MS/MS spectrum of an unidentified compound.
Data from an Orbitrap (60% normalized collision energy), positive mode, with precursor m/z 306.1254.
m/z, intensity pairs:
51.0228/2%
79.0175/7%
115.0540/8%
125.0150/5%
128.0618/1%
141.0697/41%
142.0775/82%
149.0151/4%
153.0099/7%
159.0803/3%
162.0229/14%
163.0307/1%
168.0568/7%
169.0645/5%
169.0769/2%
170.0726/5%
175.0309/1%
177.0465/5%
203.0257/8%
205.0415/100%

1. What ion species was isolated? [M+H]+
2. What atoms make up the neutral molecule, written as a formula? C17H20ClNO2
3. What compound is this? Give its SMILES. Cc1c(Cl)cccc1-c1ccc(CNCC2CCCO2)o1
